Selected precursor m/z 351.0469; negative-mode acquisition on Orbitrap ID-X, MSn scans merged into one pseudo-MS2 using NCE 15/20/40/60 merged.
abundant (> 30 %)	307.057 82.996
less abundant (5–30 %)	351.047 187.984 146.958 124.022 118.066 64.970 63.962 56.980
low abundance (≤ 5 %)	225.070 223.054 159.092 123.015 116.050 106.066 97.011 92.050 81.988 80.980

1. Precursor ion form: [M-H]-
2. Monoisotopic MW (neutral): 352.0551
3. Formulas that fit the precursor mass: C13H18FO6PS (-1.1 ppm), C15H16N2O4S2 (-2.8 ppm), C11H13FN2O10 (-3.5 ppm), C13H16ClF2N2O3P (-3.8 ppm), C18H10ClFN4O (+4.1 ppm); 70 CHNOPSFCl formulas within 5 ppm
4. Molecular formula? C15H16N2O4S2
5. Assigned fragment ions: 307.057 C14H15N2O2S2-; 187.984 C6H6NO2S2-; 82.996 C4H3S-
6. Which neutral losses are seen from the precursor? CO2 (carbon dioxide) to 307.057
7. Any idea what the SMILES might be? O=C(O)c1cc(S(=O)(=O)N2CCN(c3ccccc3)CC2)cs1
